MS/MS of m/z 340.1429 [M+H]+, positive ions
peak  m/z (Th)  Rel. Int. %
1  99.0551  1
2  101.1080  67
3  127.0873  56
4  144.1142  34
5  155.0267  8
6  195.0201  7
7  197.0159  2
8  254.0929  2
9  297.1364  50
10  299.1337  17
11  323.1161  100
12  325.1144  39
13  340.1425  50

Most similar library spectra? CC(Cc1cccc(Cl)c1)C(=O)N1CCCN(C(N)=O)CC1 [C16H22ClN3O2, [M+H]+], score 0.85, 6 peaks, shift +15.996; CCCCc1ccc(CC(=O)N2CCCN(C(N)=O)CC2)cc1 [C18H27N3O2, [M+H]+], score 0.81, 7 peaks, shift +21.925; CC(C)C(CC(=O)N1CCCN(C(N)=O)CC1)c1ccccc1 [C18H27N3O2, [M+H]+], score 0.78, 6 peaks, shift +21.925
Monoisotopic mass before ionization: 339.1350
Provide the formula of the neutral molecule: C16H22ClN3O3
Parent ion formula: C16H23ClN3O3+
Groups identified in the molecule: amide, methoxy, urea, benzene ring, aryl chloride
Best-matching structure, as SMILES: COc1ccc(CCC(=O)N2CCCN(C(N)=O)CC2)cc1Cl
Which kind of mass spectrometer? Bruker timsTOF Pro 2
Collision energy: 20 eV
CCS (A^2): 167.2
